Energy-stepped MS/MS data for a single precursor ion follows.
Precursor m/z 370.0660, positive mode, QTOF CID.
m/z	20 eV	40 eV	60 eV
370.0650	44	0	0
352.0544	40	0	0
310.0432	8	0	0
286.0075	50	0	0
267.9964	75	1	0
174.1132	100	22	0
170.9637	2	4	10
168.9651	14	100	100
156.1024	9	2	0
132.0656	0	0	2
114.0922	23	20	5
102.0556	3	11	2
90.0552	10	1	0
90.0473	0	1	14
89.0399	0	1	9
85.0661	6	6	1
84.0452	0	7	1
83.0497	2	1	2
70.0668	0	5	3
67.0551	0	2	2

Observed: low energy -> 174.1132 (C8H16NO3+) base peak; high energy -> 168.9651 (C7H6Br+) base peak.
{"adduct": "[M+H]+", "formula": "C16H20BrNO4", "smiles": "O=C(O)CCN(C(=O)Cc1cccc(Br)c1)C1CCOCC1"}
